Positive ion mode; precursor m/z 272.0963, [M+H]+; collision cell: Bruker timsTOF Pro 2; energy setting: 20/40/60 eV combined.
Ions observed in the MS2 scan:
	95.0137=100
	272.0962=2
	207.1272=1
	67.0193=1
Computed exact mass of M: 271.0878. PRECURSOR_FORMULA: C12H18NO4S+. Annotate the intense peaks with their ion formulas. 95.0137 C5H3O2+. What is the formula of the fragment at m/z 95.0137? C5H3O2+. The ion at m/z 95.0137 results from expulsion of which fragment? C7H15NO2S. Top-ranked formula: C12H17NO4S. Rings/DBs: 5. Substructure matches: amide, sulfone, furan. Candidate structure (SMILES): CCCN(C(=O)c1ccoc1)C1CCS(=O)(=O)C1.
